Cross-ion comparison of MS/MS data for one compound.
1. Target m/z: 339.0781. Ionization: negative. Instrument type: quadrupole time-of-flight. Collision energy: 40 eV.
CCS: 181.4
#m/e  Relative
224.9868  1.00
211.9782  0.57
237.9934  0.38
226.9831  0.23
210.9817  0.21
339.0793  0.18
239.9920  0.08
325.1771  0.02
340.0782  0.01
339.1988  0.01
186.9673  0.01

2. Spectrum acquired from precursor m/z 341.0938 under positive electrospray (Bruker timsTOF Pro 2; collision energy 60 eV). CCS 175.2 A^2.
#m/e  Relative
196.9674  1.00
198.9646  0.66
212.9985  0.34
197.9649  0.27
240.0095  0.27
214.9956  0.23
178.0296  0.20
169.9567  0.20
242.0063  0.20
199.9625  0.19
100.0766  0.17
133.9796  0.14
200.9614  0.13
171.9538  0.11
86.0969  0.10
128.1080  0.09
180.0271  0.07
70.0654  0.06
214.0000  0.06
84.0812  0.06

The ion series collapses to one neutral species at 340.0854 from 339.0781 as [M-H]-, 340.0865 from 341.0938 as [M+H]+.
Q: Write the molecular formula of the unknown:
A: C15H18Cl2N4O
Q: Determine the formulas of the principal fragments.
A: from the [M+H]+ precursor, 240.0095 C10H8Cl2N3+, 196.9674 C8H3Cl2N2+, 128.1080 C7H14NO+, 100.0766 C5H10NO+, 86.0969 C5H12N+
Q: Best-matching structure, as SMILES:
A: Clc1cc2ncc(NCCN3CCCOCC3)nc2cc1Cl
Q: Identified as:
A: 6,7-dichloro-N-[2-(1,4-oxazepan-4-yl)ethyl]quinoxalin-2-amine
